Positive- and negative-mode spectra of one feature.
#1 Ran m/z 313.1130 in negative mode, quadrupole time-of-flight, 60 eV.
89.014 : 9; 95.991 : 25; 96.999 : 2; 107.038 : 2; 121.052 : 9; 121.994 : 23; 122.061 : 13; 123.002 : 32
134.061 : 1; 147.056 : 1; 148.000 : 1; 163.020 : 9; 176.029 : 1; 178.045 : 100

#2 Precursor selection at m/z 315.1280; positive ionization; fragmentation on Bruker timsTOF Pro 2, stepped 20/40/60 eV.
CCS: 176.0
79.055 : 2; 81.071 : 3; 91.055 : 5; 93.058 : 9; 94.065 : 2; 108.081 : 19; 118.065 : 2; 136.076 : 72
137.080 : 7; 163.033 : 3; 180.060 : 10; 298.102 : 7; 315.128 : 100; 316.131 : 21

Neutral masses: 314.1203 from 313.1130 as [M-H]-, 314.1207 from 315.1280 as [M+H]+.
- Neutral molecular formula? C16H18N4OS
- Fragment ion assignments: from the [M-H]- precursor, 178.045 C8H8N3S-; 122.061 C7H8NO-
- Assigned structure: CCc1nc(NCc2[nH]cc(C)c(=O)c2C)c2ccsc2n1
